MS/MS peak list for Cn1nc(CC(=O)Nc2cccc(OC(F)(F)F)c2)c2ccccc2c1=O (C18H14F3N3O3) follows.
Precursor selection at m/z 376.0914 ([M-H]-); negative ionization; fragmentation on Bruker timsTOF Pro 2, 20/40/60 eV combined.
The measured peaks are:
HIGH: 173.0717, 376.0903. MID: 102.0347, 158.0483. LOW: 199.0519.
CCS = 197.1
